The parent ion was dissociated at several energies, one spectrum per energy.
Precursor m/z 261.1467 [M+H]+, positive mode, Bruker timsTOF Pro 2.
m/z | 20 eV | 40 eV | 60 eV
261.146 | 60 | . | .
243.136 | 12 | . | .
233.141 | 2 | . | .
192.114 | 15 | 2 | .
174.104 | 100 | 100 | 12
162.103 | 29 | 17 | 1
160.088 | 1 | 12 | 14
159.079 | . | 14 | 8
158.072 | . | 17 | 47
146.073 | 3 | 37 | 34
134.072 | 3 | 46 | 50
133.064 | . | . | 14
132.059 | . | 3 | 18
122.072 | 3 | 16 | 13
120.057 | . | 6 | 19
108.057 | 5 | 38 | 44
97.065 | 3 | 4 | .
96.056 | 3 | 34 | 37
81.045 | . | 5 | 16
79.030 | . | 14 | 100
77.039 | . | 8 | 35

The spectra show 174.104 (C10H12N3+) as the strongest signal at low energy, with 79.030 (C4H3N2+) taking its place at high energy.
- Empirical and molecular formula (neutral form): C12H16N6O
- SMILES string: OC1(Cn2ccnn2)CCCN(c2ncccn2)C1
